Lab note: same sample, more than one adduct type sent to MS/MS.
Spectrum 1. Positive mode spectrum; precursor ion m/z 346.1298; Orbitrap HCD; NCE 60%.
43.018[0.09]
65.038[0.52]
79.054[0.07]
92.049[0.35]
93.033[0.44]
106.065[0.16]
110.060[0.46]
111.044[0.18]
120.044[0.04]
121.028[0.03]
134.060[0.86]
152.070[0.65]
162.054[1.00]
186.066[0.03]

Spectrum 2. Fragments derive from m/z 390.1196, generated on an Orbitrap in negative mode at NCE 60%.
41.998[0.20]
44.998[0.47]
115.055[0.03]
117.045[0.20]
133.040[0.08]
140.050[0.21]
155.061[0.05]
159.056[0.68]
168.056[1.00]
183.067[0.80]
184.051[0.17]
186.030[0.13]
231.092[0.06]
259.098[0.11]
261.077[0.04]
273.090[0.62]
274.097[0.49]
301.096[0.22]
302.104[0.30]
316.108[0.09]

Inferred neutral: 345.1225 from 346.1298 as [M+H]+; 345.1214 from 390.1196 as [M+HCOO]-
Formula: C19H15N5O2. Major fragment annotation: from the [M+HCOO]- precursor, 302.104 C17H12N5O-, 186.030 C9H4N3O2-, 184.051 C10H6N3O-, 117.045 C7H5N2-, 41.998 CNO-. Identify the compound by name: N-(3-{3-[3-(1H-PYRAZOL-5-YL)PHENYL]-1,2,4-OXADIAZOL-5-YL}PHENYL)ACETAMIDE. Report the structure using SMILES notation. c1(-c2cccc(NC(C)=O)c2)nc(-c2cccc(-c3ccn[nH]3)c2)no1.
